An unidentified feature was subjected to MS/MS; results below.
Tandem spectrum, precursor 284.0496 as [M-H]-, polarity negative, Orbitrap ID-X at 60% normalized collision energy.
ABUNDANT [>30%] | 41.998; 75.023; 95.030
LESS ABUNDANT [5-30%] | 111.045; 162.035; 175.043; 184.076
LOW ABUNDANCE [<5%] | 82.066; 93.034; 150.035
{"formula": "C13H13ClFNO3", "groups": "carboxylic acid; amide; benzene ring; aryl fluoride; aryl chloride", "smiles": "O=C(NC1(C(=O)O)CCCC1)c1cccc(F)c1Cl"}
